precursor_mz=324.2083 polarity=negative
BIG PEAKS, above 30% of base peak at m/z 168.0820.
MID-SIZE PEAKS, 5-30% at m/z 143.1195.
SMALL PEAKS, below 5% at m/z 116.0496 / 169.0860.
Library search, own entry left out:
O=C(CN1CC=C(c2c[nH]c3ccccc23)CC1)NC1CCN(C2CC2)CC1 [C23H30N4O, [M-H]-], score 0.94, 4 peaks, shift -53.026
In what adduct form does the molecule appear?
[M-H]-
Candidate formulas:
C20H27N3O (+0.5 ppm), C13H24FN9 (+5.2 ppm), C12H28FN5O4 (+9.4 ppm); 17 CHNOPSFCl formulas within 10 ppm
Which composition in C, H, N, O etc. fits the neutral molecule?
C20H27N3O
For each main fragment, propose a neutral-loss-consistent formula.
168.0820 C12H10N-, 143.1195 C7H15N2O-
Hydrogen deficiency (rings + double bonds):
9
SMILES:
CC(C)CNC(=O)C(C)N1CC=C(c2c[nH]c3ccccc23)CC1
Instrument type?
Bruker timsTOF Pro 2
Energy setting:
40 eV
CCS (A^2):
190.0
